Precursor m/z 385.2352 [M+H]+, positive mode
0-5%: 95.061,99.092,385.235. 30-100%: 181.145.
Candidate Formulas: C12H30ClFN10O (+0.7 ppm), C20H28N6O2 (+1.4 ppm), C20H36N2OS2 (+2.6 ppm), C17H32ClF3N4 (+3.0 ppm), C18H38FO3PS (+4.1 ppm); 27 CHNOPSFCl formulas within 5 ppm
Formula: C20H28N6O2
Smiles: CC(C)C(=O)Nc1ccc(NC(=O)N2CCN(Cc3nccn3C)CC2)cc1
Instrument: Orbitrap ID-X
Collision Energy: NCE 20
